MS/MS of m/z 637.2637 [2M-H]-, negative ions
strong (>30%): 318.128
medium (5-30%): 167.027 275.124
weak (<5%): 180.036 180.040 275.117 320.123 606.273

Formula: C16H21N3O2S. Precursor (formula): C32H41N6O4S2-. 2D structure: C12CCCCC1CC(Sc1nc(O)cc(C3CC3)n1)C(=O)N2. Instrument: Bruker timsTOF Pro 2. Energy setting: 40 eV. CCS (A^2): 242.8.
